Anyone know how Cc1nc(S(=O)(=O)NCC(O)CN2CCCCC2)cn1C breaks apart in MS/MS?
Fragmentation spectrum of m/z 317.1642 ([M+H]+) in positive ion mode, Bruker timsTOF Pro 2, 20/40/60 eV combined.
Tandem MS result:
{"mz_array": [95.061,96.081,98.097,124.113,142.123,159.023,188.049,214.065,232.076,299.154,317.165], "intensity_array": [3,3,24,31,5,18,3,3,2,5,100], "label": ["C5H7N2+","C6H10N+","C6H12N+","C8H14N+","C8H16NO+","C5H7N2O2S+","C6H10N3O2S+","C8H12N3O2S+","C8H14N3O3S+","C13H23N4O2S+","C13H25N4O3S+"]}
Ion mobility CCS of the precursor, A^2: 172.0
